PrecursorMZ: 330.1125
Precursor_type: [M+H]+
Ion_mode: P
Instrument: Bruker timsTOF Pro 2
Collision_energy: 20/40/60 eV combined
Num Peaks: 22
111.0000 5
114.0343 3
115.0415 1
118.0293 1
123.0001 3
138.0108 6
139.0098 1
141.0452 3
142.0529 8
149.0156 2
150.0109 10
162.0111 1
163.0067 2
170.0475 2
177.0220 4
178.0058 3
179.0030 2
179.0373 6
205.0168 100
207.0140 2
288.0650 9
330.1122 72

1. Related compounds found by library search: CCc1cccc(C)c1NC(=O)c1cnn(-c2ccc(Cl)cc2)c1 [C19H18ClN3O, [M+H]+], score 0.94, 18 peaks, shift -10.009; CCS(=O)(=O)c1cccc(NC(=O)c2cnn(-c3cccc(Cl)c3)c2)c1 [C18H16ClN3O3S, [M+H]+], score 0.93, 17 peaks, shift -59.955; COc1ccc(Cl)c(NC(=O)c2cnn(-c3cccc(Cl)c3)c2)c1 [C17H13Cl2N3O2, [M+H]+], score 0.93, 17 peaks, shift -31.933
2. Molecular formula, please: C16H16ClN5O
3. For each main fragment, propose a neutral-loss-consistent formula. 288.0650 C13H11ClN5O+, 205.0168 C10H6ClN2O+, 179.0373 C9H8ClN2+, 142.0529 C9H6N2+, 111.0000 C6H4Cl+
4. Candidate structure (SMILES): CCCn1cc(NC(=O)c2cnn(-c3ccccc3Cl)c2)cn1
